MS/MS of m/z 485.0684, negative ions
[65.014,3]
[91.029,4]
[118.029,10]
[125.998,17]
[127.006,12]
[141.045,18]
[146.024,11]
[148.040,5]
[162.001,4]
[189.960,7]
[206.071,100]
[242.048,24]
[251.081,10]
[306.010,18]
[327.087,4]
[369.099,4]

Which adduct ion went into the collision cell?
[M-H]-
Candidate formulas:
C19H17ClF2N4O7 (+0.6 ppm), C22H19ClN4O5S (-1.6 ppm), C26H10F4N4O2 (+3.5 ppm); 258 CHNOPSFCl formulas within 5 ppm
Give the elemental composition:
C22H19ClN4O5S
What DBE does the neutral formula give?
15
Please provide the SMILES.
COc1ccc(-c2nnc(-c3ccc(C)c(S(=O)(=O)Nc4ccc(Cl)cn4)c3)o2)cc1OC
What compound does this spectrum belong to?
N-(5-CHLOROPYRIDIN-2-YL)-5-[5-(3,4-DIMETHOXYPHENYL)-1,3,4-OXADIAZOL-2-YL]-2-METHYLBENZENE-1-SULFONAMIDE
Instrument:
Orbitrap ID-X
Collision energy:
60% (normalized)
